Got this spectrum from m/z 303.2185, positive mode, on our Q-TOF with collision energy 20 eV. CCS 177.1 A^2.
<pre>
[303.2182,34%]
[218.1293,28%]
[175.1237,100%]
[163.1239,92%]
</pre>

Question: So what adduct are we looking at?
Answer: [M+H]+
Question: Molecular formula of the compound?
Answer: C17H26N4O
Question: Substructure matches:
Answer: urea, pyridine, pyrrolidine
Question: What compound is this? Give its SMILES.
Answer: Cc1ccc(CNC(=O)NC2(C)CCC2)c(N2CCCC2)n1
